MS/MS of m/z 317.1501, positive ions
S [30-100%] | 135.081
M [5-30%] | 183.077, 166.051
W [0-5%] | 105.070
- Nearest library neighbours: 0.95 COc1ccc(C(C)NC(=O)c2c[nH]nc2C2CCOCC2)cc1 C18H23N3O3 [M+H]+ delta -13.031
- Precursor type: [M+H]+
- Monoisotopic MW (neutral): 316.1423
- So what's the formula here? C17H20N2O4
- Key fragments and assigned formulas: 183.077 C8H11N2O3+; 166.051 C8H8NO3+; 135.081 C9H11O+
- What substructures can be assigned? amide; methoxy; benzene ring; furan
- Resolved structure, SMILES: COc1ccccc1C(C)NC(=O)CCNC(=O)c1ccco1
- MS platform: Bruker timsTOF Pro 2
- Which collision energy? 20 eV
- CCS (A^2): 178.8
